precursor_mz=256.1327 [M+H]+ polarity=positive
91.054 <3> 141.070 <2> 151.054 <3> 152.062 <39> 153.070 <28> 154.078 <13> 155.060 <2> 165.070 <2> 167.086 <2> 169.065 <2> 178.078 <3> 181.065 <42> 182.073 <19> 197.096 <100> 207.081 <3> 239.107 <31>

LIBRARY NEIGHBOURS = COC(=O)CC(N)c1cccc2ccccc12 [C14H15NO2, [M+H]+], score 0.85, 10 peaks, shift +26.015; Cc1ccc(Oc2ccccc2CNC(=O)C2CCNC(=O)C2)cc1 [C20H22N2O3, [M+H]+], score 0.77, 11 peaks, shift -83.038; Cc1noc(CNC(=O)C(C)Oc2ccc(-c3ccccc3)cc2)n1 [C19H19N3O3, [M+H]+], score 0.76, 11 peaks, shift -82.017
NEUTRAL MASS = 255.1259
FORMULA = C16H17NO2
FRAGMENTS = 239.107 C16H15O2+; 197.096 C14H13O+; 152.062 C12H8+
SMILES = COC(=O)CC(N)c1ccc(-c2ccccc2)cc1
INSTRUMENT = Orbitrap ID-X, MSn scans merged into one pseudo-MS2
COLLISION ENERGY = stepped or merged NCE 15/20/40/60
